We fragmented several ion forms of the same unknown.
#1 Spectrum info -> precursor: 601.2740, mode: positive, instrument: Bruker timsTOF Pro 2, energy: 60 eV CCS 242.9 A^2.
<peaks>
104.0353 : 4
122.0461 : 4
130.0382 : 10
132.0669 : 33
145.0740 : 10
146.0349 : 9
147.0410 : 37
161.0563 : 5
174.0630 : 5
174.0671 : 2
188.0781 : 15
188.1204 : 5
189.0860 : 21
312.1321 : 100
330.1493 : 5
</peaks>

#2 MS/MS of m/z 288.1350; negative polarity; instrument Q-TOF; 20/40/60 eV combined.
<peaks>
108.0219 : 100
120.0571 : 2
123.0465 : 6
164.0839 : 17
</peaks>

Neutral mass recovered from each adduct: 289.1424 from 601.2740 as [2M+Na]+, 289.1423 from 288.1350 as [M-H]-.
Formula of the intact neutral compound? C15H19N3O3
Major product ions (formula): from the [2M+Na]+ precursor, 312.1321 C15H19N3NaO3+; 146.0349 C7H4N3O+; 130.0382 C5H5N3Na+
Connectivity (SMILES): COc1ccc(OC(C)CNC(=O)c2cc(C)n[nH]2)cc1
